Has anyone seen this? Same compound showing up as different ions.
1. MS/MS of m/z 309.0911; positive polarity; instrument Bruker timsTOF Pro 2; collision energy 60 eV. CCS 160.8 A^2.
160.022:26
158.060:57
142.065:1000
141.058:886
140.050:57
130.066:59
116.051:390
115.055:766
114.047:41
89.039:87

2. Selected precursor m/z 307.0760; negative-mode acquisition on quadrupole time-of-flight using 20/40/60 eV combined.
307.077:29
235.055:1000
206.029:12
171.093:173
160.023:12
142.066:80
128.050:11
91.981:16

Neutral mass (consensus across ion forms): 308.0838 from 309.0911 as [M+H]+, 308.0833 from 307.0760 as [M-H]-
Neutral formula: C14H16N2O4S
List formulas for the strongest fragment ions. from the [M+H]+ precursor, 142.065 C10H8N+; 140.050 C10H6N+; 130.066 C9H8N+
SMILES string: c1(C)ccc2cccnc2c1S(=O)(=O)N(C)CCC(=O)O
